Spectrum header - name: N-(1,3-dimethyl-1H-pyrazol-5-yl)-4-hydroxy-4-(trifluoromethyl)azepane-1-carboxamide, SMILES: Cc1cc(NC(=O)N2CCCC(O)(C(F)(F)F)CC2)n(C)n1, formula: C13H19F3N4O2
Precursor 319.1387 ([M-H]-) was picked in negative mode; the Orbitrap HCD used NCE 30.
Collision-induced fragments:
mz,intensity,formula
112.076,100,C6H10NO-
68.995,49,CF3-
110.072,45,C5H8N3-
57.034,24,C3H5O-
249.135,24,C12H17N4O2-
138.055,16,C7H8NO2-
41.998,14,CNO-
182.079,13,
319.137,4,C13H18F3N4O2-
